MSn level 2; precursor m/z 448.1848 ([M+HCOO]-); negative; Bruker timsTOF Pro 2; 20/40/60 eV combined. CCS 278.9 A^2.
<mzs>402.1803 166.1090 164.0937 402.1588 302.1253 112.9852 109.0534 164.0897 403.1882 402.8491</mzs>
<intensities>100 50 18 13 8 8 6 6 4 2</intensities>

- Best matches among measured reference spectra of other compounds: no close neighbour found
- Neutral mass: 403.1869
- Which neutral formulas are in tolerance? C20H21N9O (-0.8 ppm), C15H30FNO10 (+3.0 ppm), C14H34ClN5O2S2 (+5.8 ppm); 95 CHNOPSFCl formulas within 10 ppm
- Which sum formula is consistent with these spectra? C20H21N9O
- Assign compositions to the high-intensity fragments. 403.1882 C20H21N9O-, 402.1803 C20H20N9O-, 166.1090 C7H12N5-, 164.0937 C7H10N5-, 109.0534 C4H5N4-
- Annotated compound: 5-{1-[5-methyl-1-(quinolin-8-yl)-1H-1,2,3-triazole-4-carbonyl]piperidin-4-yl}-4H-1,2,4-triazol-3-amine
- Annotated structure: Cc1c(C(=O)N2CCC(c3nnc(N)[nH]3)CC2)nnn1-c1cccc2cccnc12
